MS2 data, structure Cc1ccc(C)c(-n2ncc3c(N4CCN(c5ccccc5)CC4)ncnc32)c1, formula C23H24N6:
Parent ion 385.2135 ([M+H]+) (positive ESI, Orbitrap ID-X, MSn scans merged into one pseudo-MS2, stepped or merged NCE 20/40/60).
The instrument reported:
strong (>30%): 266.1400 385.2131
medium (5-30%): 120.0805 225.1134 239.1291 292.1558
weak (<5%): 44.0494 104.0491 105.0697 169.0759 198.1023 224.1058 238.1088 249.1134 250.1089 251.1165
